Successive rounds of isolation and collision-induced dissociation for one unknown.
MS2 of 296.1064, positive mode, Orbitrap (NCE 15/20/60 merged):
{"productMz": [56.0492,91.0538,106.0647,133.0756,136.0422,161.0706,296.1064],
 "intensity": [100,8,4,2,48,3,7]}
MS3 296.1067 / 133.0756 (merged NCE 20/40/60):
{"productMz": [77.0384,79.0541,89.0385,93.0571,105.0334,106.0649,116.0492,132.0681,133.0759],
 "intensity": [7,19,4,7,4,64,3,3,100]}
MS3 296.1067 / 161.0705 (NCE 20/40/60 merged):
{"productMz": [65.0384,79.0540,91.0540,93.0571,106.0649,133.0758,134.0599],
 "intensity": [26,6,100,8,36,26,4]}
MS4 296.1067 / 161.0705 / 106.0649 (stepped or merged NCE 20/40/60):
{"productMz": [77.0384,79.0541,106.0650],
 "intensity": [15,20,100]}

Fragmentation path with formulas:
C13H18N3O3S+, minus C5H9NO3S gives C8H9N2+
C13H18N3O3S+, minus C4H9NO2S gives C9H9N2O+, minus C2HNO gives C7H8N+
1. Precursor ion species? [M+H]+
2. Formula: C13H17N3O3S
3. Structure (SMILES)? c1(Cc2noc(C(N)CCS(C)(=O)=O)n2)ccccc1
